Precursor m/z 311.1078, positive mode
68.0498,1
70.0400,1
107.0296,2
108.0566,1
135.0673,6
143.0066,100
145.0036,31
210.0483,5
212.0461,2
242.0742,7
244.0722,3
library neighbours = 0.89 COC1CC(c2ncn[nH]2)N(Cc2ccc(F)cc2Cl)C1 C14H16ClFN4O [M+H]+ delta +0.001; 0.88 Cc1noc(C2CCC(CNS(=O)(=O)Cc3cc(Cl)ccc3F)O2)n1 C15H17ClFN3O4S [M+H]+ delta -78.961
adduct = [M+H]+
formula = C14H16ClFN4O
fragments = 242.0742 C12H14ClFNO+, 210.0483 C11H10ClFN+, 143.0066 C7H5ClF+
smiles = COC1CC(c2ncn[nH]2)N(Cc2ccc(F)c(Cl)c2)C1
name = 5-[(2S,4R)-1-[(3-chloro-4-fluorophenyl)methyl]-4-methoxypyrrolidin-2-yl]-1H-1,2,4-triazole
instrument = Bruker timsTOF Pro 2
collision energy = 40 eV
ccs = 167.7
